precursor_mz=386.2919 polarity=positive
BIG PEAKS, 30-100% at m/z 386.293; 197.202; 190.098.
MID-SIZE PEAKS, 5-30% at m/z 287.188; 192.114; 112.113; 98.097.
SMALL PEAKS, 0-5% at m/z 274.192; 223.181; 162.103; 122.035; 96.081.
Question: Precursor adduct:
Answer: [M+H]+
Question: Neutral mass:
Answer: 385.2842
Question: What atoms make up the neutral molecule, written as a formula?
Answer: C22H35N5O
Question: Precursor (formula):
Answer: C22H36N5O+
Question: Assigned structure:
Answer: Nc1nc(C2CCCC2)ncc1C(=O)N1CCCC(CN2CCCCCC2)C1
Question: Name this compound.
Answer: 5-{3-[(azepan-1-yl)methyl]piperidine-1-carbonyl}-2-cyclopentylpyrimidin-4-amine
Question: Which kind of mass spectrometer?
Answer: Bruker timsTOF Pro 2
Question: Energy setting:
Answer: 40 eV
Question: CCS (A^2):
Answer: 203.3
